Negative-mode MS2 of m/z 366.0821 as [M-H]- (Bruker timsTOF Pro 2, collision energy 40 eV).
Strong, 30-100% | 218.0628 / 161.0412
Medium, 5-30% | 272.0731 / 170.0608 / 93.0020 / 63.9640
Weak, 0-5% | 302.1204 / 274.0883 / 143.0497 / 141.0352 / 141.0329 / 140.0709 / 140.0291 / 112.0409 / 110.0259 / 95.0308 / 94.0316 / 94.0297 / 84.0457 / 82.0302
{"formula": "C17H18FNO5S", "fragments": "218.0628 C12H9FNO2-, 161.0412 C10H6FO-, 63.9640 O2S-", "smiles": "O=C(NCC1(O)CCS(=O)(=O)CC1)c1ccc(-c2ccccc2F)o1", "name": "5-(2-fluorophenyl)-N-[(4-hydroxy-1,1-dioxo-1lambda6-thian-4-yl)methyl]furan-2-carboxamide"}
